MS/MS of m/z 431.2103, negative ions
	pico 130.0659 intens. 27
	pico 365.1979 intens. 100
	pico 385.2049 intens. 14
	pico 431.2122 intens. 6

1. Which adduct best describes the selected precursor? [M+HCOO]-
2. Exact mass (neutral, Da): 386.2118
3. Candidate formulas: C21H27FN4O2 (+0.8 ppm), C14H35N4O4PS (+1.1 ppm), C17H35FO6S (-4.5 ppm); 69 CHNOPSFCl formulas within 10 ppm
4. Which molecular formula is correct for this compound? C21H27FN4O2
5. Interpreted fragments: 385.2049 C21H26FN4O2-, 365.1979 C21H25N4O2-, 130.0659 C9H8N-
6. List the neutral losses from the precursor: CH2O2 (formic acid from the adduct) to 385.2049
7. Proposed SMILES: CCn1nccc1C1OCCCC1CNC(=O)NC1c2ccccc2CC1F
8. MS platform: Bruker timsTOF Pro 2
9. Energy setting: stepped 20/40/60 eV
10. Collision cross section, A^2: 215.8
